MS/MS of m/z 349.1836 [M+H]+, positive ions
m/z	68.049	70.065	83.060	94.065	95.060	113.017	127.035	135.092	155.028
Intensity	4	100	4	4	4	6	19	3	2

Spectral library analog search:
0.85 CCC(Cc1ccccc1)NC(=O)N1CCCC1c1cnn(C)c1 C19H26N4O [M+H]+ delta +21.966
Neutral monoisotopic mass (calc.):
348.1762
Formula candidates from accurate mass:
C18H22F2N4O (+0.4 ppm), C8H20F4N10O (+1.6 ppm), C16H30ClN2O2P (+8.6 ppm); 45 CHNOPSFCl formulas within 10 ppm
Elemental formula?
C18H22F2N4O
Precursor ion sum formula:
C18H23F2N4O+
Main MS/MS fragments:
127.035 C7H5F2+; 95.060 C5H7N2+; 94.065 C6H8N+; 83.060 C4H7N2+; 70.065 C4H8N+; 68.049 C4H6N+
How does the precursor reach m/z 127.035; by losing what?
C11H18N4O
Structure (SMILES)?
CC(CNC(=O)N1CCCC1c1cnn(C)c1)c1ccc(F)cc1F
Instrument:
Bruker timsTOF Pro 2
CE:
60 eV
Collision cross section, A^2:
176.8
